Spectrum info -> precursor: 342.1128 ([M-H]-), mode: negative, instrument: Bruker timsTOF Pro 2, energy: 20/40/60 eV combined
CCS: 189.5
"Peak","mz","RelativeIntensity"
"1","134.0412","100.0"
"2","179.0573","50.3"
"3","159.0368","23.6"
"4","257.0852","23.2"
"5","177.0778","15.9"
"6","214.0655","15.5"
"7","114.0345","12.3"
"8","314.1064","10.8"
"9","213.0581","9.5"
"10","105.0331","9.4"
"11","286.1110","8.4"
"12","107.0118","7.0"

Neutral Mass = 343.1193
Precursor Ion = C15H13FN7O2-
Fragments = 179.0573 C7H7N4O2-
Formula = C15H14FN7O2
Rdbe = 12
Groups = amide, benzene ring, pyrazole, aryl fluoride
Smiles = CNC(=O)Cn1cc(NC(=O)c2cn(-c3ccc(F)cc3)nn2)cn1
